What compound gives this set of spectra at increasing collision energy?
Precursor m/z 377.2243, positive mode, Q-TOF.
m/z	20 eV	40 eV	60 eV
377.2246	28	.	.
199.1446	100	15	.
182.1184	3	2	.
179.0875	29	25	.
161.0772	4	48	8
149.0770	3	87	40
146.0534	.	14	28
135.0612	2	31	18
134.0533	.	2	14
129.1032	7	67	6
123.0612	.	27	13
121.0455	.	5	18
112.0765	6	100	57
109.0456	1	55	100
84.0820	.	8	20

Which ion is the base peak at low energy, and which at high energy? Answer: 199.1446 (C10H19N2O2+) and 109.0456 (C7H6F+), respectively.
Adduct	[M+H]+
Formula	C21H29FN2O3
Smiles	CC(C)C(=O)N1CCC(C(=O)NC2(c3cccc(F)c3)CCOCC2)CC1
